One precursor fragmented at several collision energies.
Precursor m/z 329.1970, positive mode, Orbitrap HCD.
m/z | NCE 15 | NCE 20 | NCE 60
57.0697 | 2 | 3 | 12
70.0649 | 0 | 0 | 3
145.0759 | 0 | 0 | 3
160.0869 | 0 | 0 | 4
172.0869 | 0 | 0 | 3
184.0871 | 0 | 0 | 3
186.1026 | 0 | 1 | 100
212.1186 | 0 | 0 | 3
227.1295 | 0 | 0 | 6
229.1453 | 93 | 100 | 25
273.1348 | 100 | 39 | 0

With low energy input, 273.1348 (C14H17N4O2+) is the prominent product ion; with high energy input, 186.1026 (C11H12N3+) is.
Question: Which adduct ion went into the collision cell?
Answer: [M+H]+
Question: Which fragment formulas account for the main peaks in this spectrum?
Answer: 273.1348 C14H17N4O2+, 229.1453 C13H17N4+, 186.1026 C11H12N3+, 57.0697 C4H9+
Question: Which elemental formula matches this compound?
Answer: C18H24N4O2
Question: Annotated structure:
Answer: CC(C)(C)OC(=O)N1CCN(c2cc(-c3ccccc3)[nH]n2)CC1
